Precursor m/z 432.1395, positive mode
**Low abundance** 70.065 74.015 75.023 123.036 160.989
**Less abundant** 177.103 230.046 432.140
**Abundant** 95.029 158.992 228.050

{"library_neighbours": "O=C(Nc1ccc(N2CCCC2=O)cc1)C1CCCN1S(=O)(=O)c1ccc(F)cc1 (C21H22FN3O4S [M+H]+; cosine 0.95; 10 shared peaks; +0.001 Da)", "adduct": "[M+H]+", "formula": "C21H22FN3O4S", "smiles": "O=C(Nc1cccc(N2CCCC2=O)c1)C1CCCN1S(=O)(=O)c1ccc(F)cc1", "name": "1-(4-fluorobenzenesulfonyl)-N-[3-(2-oxopyrrolidin-1-yl)phenyl]pyrrolidine-2-carboxamide", "instrument": "Bruker timsTOF Pro 2", "collision_energy": "20/40/60 eV combined", "ccs": "202.1"}
